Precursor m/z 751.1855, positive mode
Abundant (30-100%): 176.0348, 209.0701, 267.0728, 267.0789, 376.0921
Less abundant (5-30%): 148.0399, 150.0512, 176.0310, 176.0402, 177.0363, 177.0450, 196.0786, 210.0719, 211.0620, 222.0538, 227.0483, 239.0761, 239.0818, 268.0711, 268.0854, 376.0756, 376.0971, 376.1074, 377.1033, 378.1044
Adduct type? [2M+H]+. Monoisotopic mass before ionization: 375.0889. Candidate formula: C17H17N3O5S. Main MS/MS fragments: 239.0818 C14H11N2O2+; 227.0483 C9H11N2O3S+; 176.0348 C9H6NO3+. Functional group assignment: amide, lactam, sulfonamide, benzene ring. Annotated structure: CN(C)S(=O)(=O)c1cccc(NC(=O)c2ccc3c(c2)OCC(=O)N3)c1. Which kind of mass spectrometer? Bruker timsTOF Pro 2. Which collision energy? 60 eV. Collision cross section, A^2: 265.6.
